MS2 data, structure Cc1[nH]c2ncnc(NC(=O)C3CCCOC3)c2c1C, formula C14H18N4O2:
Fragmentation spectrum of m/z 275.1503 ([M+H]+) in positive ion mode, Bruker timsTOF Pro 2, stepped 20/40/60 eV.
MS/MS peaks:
119.0612 7
146.0722 29
163.0987 56
164.0969 4
175.0985 9
189.0780 7
275.1512 100
